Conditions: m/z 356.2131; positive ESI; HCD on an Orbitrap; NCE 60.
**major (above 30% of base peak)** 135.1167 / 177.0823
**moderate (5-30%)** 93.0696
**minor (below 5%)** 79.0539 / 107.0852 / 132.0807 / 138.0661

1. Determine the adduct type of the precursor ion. [M+H]+
2. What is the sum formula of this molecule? C21H26FN3O
3. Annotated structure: Cn1c(CCNC(=O)C23CC4CC(CC(C4)C2)C3)nc2ccc(F)cc21
